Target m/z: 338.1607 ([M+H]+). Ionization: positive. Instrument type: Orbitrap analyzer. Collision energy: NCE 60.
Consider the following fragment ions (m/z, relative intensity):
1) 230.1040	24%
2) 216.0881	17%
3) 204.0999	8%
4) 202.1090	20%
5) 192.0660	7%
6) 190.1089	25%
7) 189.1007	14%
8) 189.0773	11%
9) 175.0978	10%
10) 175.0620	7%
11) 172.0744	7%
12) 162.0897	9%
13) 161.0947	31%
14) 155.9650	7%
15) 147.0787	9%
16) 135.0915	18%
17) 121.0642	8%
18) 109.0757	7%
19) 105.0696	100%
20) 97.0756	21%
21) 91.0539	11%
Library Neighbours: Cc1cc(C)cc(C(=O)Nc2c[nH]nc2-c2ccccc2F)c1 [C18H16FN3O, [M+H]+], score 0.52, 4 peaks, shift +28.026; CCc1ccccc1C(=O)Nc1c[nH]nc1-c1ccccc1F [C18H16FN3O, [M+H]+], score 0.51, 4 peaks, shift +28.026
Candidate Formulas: C13H20ClN9 (+1.2 ppm), C18H19N5O2 (-1.3 ppm), C10H21ClFN9O (-2.2 ppm); 19 CHNOPSFCl formulas within 5 ppm
Formula: C18H19N5O2
Fragments: 230.1040 C11H12N5O+; 216.0881 C10H10N5O+; 202.1090 C10H12N5+; 190.1089 C9H12N5+; 189.1007 C9H11N5+; 105.0696 C8H9+; 97.0756 C5H9N2+; 91.0539 C7H7+
Groups: amide, benzene ring, pyrazole, pyrimidine
Smiles: Cc1ccccc1OCC(=O)Nc1cc(-n2nc(C)cc2C)ncn1
